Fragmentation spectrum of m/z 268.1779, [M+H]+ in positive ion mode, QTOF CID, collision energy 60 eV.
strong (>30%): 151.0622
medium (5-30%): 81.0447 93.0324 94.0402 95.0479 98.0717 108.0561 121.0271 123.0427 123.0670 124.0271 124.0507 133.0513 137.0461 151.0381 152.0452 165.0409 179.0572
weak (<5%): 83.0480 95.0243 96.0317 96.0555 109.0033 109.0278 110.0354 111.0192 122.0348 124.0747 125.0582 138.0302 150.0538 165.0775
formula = C12H21N5O2
smiles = CCN(CC)C(=O)Nc1c(OC)ncnc1N(C)C
